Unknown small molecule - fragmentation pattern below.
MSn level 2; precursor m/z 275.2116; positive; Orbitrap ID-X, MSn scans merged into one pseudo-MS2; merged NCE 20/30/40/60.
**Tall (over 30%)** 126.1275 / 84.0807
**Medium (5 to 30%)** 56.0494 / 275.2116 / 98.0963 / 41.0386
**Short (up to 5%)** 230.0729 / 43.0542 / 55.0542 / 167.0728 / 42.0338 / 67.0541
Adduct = [M+H]+
Formula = C17H26N2O
Name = Ropivacaine
Smiles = CCCN1CCCCC1C(=O)Nc1c(C)cccc1C
